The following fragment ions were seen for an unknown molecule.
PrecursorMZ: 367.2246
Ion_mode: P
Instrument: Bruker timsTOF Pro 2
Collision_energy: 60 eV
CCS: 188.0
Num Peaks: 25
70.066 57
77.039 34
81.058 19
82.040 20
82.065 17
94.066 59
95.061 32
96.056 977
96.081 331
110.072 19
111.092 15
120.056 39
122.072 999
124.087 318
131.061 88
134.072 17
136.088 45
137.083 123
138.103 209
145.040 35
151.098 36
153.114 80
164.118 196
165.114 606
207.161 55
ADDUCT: [M+H]+
FORMULA: C20H26N6O
SMILES: CC(C)n1cnnc1C1CCCN(CCc2nc(-c3ccccc3)no2)C1
